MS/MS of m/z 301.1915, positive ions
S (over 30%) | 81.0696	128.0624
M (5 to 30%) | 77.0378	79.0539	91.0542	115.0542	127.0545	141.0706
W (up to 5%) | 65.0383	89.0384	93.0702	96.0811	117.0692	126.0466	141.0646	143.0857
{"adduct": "[M+H]+", "formula": "C18H24N2O2", "precursor_ion": "C18H25N2O2+", "diagnostic_ions": "91.0542 = benzyl/tropylium; 77.0378 = phenyl", "rdbe": "8", "smiles": "C1(CNC(=O)NC2C=CCCC2)CCOC1c1ccccc1", "instrument": "Bruker timsTOF Pro 2", "collision_energy": "60 eV", "ccs": "176.3"}
